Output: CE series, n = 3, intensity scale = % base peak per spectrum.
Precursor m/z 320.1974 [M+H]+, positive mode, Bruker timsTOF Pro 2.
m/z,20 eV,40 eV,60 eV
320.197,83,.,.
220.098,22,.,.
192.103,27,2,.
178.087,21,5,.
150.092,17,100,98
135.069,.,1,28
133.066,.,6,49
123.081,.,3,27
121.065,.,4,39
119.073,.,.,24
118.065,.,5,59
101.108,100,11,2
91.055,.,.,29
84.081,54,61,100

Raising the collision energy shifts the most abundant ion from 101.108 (C5H13N2+) to 84.081 (C5H10N+).
Identify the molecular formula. C17H25N3O3
What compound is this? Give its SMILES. COc1cccc(CC(NC(C)=O)C(=O)N2CCCC(N)C2)c1
